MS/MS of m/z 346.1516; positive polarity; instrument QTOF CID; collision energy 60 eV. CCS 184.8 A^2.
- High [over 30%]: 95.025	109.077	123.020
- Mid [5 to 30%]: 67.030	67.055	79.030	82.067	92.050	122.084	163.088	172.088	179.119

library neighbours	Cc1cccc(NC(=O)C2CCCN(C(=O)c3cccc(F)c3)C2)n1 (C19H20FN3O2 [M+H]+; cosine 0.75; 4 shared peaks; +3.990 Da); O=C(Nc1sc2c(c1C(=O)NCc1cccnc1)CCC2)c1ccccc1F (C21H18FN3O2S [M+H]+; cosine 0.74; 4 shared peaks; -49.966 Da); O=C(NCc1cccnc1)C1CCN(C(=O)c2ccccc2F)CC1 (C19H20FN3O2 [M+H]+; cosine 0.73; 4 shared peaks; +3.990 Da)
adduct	[M+H]+
formula	C16H19N5O4
fragments	123.020 C5H3N2O2+; 109.077 C6H9N2+; 95.025 C4H3N2O+; 92.050 C6H6N+; 82.067 C5H8N+
smiles	CC(C)c1nc(C2(NC(=O)c3cnc(C(=O)O)cn3)CCCC2)no1
